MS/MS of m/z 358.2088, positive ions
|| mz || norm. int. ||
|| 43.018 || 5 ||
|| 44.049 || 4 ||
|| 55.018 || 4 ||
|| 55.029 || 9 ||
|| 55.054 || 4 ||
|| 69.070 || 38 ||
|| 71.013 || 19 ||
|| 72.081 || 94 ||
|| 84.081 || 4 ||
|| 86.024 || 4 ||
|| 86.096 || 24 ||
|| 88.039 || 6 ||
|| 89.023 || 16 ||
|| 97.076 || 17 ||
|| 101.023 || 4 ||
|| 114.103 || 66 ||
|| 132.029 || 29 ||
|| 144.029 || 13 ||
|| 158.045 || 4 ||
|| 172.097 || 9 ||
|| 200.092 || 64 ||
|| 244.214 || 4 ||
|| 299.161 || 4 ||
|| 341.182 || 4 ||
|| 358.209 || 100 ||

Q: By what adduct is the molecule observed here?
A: [M+H]+
Q: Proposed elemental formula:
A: C15H27N5O5
Q: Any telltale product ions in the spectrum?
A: 86.096 = leucine/isoleucine immonium
Q: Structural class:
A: Organoheterocyclic compounds > Epoxides > Oxirane carboxylic acids and derivatives
Q: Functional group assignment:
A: carboxylic acid; amide; guanidine; epoxide
Q: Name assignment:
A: (2S,3S)-3-[[(2S)-1-(4-carbamimidamidobutylamino)-4-methyl-1-oxopentan-2-yl]carbamoyl]oxirane-2-carboxylic acid
Q: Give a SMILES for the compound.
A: CC(C)CC(NC(=O)C1OC1C(=O)O)C(=O)NCCCCN=C(N)N
Q: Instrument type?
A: Orbitrap ID-X, MSn scans merged into one pseudo-MS2
Q: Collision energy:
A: stepped or merged NCE 20/40/45/60
